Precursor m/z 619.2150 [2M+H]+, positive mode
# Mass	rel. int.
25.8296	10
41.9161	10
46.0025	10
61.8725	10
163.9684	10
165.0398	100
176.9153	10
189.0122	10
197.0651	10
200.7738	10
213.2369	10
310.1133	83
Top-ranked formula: C15H19NO4S
Composition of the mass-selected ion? C30H39N2O8S2+
What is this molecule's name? 2-[4-(4,5,6,7-tetrahydro-1-benzothiophene-3-carbonyl)morpholin-3-yl]acetic acid
Connectivity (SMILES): O=C(O)CC1COCCN1C(=O)c1csc2c1CCCC2
Which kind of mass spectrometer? Bruker timsTOF Pro 2
Collision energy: 40 eV
CCS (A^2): 230.3
